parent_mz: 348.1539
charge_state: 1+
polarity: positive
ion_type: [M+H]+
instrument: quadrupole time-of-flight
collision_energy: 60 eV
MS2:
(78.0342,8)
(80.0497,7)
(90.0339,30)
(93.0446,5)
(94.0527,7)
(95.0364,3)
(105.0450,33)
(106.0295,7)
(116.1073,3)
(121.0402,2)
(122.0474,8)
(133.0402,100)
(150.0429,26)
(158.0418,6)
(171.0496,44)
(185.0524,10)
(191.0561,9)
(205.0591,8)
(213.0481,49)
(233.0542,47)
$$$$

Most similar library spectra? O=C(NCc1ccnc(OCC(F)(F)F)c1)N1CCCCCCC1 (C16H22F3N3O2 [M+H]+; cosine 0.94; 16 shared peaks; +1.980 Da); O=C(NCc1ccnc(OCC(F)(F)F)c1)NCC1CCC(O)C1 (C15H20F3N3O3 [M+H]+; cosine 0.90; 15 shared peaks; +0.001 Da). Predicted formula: C15H20F3N3O3. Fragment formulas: 233.0542 C9H8F3N2O2+; 205.0591 C8H8F3N2O+; 191.0561 C8H8F3NO+; 185.0524 C8H7F2N2O+; 150.0429 C7H6N2O2+; 122.0474 C6H6N2O+; 105.0450 C6H5N2+; 90.0339 C6H4N+. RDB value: 6. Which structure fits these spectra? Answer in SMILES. CCC1CN(C(=O)NCc2ccnc(OCC(F)(F)F)c2)CCO1.
